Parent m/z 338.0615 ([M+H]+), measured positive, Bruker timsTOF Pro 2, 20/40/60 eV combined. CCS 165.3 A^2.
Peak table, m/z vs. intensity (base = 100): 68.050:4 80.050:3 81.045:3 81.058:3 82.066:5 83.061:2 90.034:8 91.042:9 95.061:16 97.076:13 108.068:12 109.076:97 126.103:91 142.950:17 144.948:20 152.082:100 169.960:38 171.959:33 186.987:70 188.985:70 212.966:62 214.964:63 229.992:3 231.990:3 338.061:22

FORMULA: C13H16BrN5O
SMILES: Cc1nc(NC(=O)NCCc2ccnn2C)ccc1Br
